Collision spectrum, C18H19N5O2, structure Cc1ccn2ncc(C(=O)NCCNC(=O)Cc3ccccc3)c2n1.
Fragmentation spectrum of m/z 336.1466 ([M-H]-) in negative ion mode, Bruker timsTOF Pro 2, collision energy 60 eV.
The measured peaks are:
strong (>30%): 104.051 [C7H6N-] 132.057 [C7H6N3-]
medium (5-30%): 65.016 [C3HN2-] 91.032 91.056 [C7H7-] 92.027
weak (<5%): 91.053 115.031 [C7H3N2-] 118.040 [C6H4N3-] 201.080 218.101
